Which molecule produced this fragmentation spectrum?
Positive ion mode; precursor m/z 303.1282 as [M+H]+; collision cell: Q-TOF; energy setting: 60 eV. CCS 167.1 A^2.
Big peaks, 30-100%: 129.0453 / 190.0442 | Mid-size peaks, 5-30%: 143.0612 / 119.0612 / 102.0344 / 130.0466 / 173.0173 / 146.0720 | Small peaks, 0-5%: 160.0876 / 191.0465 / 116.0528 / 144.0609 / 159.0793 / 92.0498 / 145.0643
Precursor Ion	C15H19N4OS+
Formula	C15H18N4OS
Groups	lactam; aniline nitrogen; thioether; benzene ring; pyrimidine
Smiles	Nc1nc(CSC2CCCCNC2=O)nc2ccccc12
